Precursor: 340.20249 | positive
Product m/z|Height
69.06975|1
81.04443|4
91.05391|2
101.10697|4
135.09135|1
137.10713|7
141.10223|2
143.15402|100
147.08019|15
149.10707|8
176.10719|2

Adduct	[M+H]+
Neutral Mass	339.1958
Formula	C17H26FN3O3
Smiles	COc1cc(F)c(NC(=O)N2CCCN(C(C)C)CC2)cc1OC
Instrument	Orbitrap ID-X
Collision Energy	NCE 30
